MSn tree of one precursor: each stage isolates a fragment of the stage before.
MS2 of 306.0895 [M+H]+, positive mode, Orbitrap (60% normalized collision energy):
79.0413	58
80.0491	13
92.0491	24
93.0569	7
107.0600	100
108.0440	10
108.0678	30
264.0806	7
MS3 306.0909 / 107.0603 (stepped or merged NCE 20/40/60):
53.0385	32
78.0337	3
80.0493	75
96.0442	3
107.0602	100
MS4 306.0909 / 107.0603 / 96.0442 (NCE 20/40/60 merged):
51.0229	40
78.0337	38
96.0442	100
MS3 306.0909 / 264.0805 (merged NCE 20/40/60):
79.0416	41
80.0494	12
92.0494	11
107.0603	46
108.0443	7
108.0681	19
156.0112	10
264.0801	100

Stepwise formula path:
C14H16N3O3S+, minus C8H9NO3S gives C6H7N2+
C14H16N3O3S+, minus C2H2O gives C12H14N3O2S+
FORMULA	C14H15N3O3S
SMILES	C(NS(=O)(=O)c1ccc(NC(C)=O)cc1)c1cccnc1
